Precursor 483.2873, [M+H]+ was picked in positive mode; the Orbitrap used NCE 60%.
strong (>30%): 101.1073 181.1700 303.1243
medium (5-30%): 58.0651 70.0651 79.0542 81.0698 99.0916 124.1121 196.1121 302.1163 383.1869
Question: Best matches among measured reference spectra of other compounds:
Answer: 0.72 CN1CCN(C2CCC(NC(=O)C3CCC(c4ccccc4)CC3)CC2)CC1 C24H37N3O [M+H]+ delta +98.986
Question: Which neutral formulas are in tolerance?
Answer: C27H43ClO5 (+0.3 ppm), C26H35FN6O2 (-1.1 ppm), C20H43ClN6O3S (-1.2 ppm), C29H34N6O (+1.3 ppm), C20H40ClFN6O4 (+3.4 ppm); 60 CHNOPSFCl formulas within 5 ppm
Question: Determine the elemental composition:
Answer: C29H34N6O
Question: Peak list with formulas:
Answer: 383.1869 C24H23N4O+, 303.1243 C18H15N4O+, 302.1163 C18H14N4O+, 181.1700 C11H21N2+, 124.1121 C8H14N+, 101.1073 C5H13N2+, 81.0698 C6H9+, 58.0651 C3H8N+
Question: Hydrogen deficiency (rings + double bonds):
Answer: 16
Question: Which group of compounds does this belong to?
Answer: Diphenylethers
Question: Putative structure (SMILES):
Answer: CN1CCN(C2CCC(n3cc(-c4ccc(Oc5ccccc5)cc4)c4c(N)ncnc43)CC2)CC1
